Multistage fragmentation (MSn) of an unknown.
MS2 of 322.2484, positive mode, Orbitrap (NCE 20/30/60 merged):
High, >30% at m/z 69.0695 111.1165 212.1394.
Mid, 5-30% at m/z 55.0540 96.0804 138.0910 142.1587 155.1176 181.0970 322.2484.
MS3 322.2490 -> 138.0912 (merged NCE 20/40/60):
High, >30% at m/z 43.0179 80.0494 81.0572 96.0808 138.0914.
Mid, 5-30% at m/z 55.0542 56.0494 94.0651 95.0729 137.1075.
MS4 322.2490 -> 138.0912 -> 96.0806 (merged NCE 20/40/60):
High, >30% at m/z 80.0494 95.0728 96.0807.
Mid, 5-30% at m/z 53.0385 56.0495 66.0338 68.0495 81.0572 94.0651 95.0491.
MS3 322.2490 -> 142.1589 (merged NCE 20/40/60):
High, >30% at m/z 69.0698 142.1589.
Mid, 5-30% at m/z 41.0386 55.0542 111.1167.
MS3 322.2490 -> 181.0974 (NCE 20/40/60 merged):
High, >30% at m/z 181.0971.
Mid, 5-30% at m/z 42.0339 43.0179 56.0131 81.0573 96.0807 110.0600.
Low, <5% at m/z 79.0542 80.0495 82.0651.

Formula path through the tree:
C18H32N3O2+ -(C10H20N2O)-> C8H12NO+ -(C2H2O)-> C6H10N+
C18H32N3O2+ -(C9H12N2O2)-> C9H20N+
C18H32N3O2+ -(C9H19N)-> C9H13N2O2+
What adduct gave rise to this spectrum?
[M+H]+
Determine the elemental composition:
C18H31N3O2
Top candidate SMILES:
Cc1noc(C)c1C(C)CNC(=O)N(C)C1CCC(C)(C)CC1
